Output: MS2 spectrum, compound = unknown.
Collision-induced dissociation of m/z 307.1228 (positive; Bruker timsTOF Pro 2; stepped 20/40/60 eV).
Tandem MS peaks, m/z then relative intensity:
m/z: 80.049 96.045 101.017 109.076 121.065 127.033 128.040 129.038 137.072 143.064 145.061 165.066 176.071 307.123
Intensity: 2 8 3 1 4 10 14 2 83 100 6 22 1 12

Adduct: [M+H]+
Formula: C14H18N4O2S
Smiles: Cc1nc(C)[nH]c(=O)c1CC(=O)Nc1nc(C(C)C)cs1
Name: 2-(2,4-dimethyl-6-oxo-1,6-dihydropyrimidin-5-yl)-N-[4-(propan-2-yl)-1,3-thiazol-2-yl]acetamide
